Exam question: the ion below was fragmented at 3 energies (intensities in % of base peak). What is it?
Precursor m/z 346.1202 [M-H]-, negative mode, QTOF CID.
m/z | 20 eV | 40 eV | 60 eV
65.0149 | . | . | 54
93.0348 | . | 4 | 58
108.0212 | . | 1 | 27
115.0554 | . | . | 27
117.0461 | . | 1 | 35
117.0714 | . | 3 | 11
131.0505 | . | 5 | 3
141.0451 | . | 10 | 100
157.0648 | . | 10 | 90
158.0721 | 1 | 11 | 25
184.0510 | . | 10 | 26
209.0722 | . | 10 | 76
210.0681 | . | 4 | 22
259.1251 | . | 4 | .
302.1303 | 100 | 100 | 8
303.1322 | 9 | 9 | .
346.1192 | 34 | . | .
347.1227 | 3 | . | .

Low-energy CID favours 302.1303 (C19H16N3O-), whereas high-energy CID favours 141.0451 (C9H5N2-).
- List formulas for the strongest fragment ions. 302.1303 C19H16N3O-; 210.0681 C12H8N3O-; 209.0722 C13H9N2O-; 184.0510 C10H6N3O-; 158.0721 C9H8N3-; 157.0648 C11H9O-; 141.0451 C9H5N2-; 117.0714 C9H9-
- Which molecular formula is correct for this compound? C20H17N3O3
- Annotated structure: c1(-n2nccc2NC(=O)C2(C)Cc3ccccc3C(=O)O2)ccccc1
